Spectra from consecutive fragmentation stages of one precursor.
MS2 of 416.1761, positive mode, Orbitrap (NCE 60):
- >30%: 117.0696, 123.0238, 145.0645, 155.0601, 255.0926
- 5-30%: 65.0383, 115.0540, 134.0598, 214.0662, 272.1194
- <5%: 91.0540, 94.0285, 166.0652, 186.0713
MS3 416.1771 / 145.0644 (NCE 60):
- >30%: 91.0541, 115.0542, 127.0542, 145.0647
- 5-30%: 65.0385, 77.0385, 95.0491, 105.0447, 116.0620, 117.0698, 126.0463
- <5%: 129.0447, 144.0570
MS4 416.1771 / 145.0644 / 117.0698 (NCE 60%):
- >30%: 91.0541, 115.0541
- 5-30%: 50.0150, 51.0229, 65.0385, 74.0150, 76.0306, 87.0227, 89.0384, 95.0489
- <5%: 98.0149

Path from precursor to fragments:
C25H23FN3O2+, minus C15H14FN3O gives C10H9O+, minus CO gives C9H9+
{"adduct": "[M+H]+", "formula": "C25H22FN3O2", "smiles": "CC(=NNC(=O)C1CC1c1ccccc1)c1cccc(NC(=O)c2ccccc2F)c1"}
